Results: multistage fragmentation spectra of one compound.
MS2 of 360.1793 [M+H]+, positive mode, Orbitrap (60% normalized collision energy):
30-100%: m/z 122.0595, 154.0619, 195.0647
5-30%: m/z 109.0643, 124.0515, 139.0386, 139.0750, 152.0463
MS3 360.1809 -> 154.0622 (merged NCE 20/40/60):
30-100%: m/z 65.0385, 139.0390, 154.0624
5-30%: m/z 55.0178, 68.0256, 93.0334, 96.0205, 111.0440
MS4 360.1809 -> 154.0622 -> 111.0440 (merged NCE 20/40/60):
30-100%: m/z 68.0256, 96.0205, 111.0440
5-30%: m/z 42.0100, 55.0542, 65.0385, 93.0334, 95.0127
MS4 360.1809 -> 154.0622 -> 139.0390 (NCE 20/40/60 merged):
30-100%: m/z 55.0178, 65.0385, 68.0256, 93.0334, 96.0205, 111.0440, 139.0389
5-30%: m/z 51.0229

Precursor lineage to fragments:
C20H26NO5+ -(C12H16NO2)-> C8H10O3+ -(C2H3O)-> C6H7O2+
C20H26NO5+ -(C12H16NO2)-> C8H10O3+ -(CH3)-> C7H7O3+
formula	C20H25NO5
smiles	COc1cc(C(=O)Nc2cc(C)c(O)cc2C(C)C)cc(OC)c1OC
name	N-(4-Hydroxy-2-isopropyl-5-methylphenyl)-3,4,5-trimethoxybenzamide
